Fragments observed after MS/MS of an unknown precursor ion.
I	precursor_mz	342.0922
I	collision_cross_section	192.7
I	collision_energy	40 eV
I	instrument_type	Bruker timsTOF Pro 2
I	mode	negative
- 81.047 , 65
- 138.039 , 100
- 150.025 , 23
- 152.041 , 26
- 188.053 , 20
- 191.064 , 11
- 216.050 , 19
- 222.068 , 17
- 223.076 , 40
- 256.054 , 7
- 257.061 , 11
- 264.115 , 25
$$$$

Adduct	[M-H]-
Formula	C17H17N3O3S
Rdbe	11
Smiles	c1(N(CC=C)C(=O)c2ccc(C(=O)O)cn2)nc2c(s1)CCCC2
